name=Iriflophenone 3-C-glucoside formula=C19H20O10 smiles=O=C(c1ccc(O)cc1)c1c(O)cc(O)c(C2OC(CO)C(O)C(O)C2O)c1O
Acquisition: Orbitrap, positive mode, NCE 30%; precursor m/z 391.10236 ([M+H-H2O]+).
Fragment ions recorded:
121.02824 348 C7H5O2+
149.02344 235 C8H5O3+
165.01793 318 C8H5O4+
219.02893 999 C11H7O5+
231.02882 814 C12H7O5+
243.02840 238 C13H7O5+
259.06027 366 C14H11O5+
261.04001 397 C13H9O6+
271.05984 546 C15H11O5+
313.07092 586 C17H13O6+
325.07071 375 C18H13O6+
